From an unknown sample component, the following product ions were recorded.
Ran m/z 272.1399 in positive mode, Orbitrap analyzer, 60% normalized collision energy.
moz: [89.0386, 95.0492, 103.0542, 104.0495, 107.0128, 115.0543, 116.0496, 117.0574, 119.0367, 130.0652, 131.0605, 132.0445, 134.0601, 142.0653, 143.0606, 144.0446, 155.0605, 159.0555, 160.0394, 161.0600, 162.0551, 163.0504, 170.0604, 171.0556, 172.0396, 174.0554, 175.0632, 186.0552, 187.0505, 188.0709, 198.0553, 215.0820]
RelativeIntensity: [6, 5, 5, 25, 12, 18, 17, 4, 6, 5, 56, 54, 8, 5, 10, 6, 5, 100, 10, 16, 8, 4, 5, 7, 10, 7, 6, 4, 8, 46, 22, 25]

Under [M+H]+, neutral M equals 272.1399 - 1.0073 = 271.1326 Da.
With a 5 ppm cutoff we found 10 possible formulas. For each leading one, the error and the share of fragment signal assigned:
C8H17N9S -0.5 ppm, 26%
C7H19ClFN7O +1.0 ppm, 50%
C15H17N3O2 +2.0 ppm, 100%
C12H18FN3O3 -2.2 ppm, 14%
C13H22NO3P -4.1 ppm, 14%
Top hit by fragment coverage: C15H17N3O2 [+2.0 ppm, RDBE 9]
The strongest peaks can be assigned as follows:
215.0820 C12H11N2O2+, loss of C3H7N
198.0553 C12H8NO2+, loss of C3H10N2
187.0505 C10H7N2O2+, loss of C5H11N
172.0396 C10H6NO2+, loss of C5H12N2
171.0556 C10H7N2O+, loss of C5H11NO
159.0555 C9H7N2O+, loss of C6H11NO
143.0606 C9H7N2+, loss of C6H11NO2
131.0605 C8H7N2+, loss of C7H11NO2
107.0128 C6H3O2+, loss of C9H15N3
Explained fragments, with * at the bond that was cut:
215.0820 *Cc1cn[nH]c1-c1ccc2c(c1)OCCO2
In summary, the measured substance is c1cc2c(cc1-c1[nH]ncc1CNC1CC1)OCCO2, of composition C15H17N3O2.
